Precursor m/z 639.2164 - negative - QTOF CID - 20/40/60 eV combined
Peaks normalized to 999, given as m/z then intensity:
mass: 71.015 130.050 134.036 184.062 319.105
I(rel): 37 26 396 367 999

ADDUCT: [2M-H]-
NEUTRAL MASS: 320.1121
FORMULA: C14H16N4O5
SMILES: O=C(O)C1COCCN1C(=O)CCn1nc2ccccn2c1=O
